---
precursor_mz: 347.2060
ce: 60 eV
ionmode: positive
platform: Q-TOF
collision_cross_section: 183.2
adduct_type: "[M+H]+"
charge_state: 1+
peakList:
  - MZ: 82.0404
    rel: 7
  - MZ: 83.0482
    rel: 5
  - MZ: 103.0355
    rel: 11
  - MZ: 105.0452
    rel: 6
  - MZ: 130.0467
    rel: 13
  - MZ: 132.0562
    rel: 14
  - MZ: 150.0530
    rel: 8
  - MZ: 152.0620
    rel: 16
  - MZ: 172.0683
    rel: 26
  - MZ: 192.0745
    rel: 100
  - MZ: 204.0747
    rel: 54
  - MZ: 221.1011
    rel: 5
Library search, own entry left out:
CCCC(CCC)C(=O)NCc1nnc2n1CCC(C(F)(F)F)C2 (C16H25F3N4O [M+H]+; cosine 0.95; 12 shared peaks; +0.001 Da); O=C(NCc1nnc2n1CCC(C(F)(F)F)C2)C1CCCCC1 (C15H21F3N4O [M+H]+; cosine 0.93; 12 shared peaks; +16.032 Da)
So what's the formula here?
C16H25F3N4O
Major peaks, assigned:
221.1011 C8H12F3N4+, 204.0747 C8H9F3N3+, 192.0745 C7H9F3N3+, 172.0683 C7H8F2N3+, 152.0620 C7H7FN3+, 105.0452 C6H5N2+, 103.0355 C5H5F2+, 82.0404 C3H4N3+
Rings/DBs:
5
Any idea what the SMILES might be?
CCCCC(CC)C(=O)NCc1nnc2n1CCC(C(F)(F)F)C2
